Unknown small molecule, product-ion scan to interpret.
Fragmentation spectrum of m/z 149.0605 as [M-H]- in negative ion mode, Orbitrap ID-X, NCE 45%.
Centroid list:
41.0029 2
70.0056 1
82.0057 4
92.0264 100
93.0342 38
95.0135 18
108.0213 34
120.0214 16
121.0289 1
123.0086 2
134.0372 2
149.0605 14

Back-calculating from [M-H]-, 149.0605 + 1.0073 yields a neutral mass of 150.0678 Da.
Even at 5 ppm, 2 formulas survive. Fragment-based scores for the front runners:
C9H10O2 -2.0 ppm, 99%
C4H11ClN4 +3.7 ppm, 64%
m/z 41.0029 -> C2HO- (from C9H10O2); no match within C4H11ClN4.
The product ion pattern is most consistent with C9H10O2 (mass error -2.0 ppm, RDBE 5).
Peak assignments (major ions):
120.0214 C7H4O2-, loss of C2H5
93.0342 C6H5O-, loss of C3H4O
92.0264 C6H4O-, loss of C3H5O
Can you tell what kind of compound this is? Organooxygen compounds / Carbonyl compounds
Final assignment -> 4'-Hydroxypropiophenone, C9H10O2, O=C(CC)c1ccc(O)cc1
